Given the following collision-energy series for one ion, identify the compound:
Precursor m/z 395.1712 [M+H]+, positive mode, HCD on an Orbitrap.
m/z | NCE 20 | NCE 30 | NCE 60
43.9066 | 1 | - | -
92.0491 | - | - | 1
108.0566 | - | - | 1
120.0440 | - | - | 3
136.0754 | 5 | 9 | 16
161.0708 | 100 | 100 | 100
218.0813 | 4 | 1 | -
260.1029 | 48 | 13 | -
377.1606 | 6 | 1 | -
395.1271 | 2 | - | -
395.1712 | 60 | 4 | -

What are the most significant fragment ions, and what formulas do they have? 260.1029 C13H14N3O3+; 161.0708 C9H9N2O+; 136.0754 C8H10NO+
Composition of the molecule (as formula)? C21H22N4O4
Which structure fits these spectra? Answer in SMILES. COc1cccc(N2CC(C(=O)NCc3cc(-c4ccco4)n(C)n3)CC2=O)c1
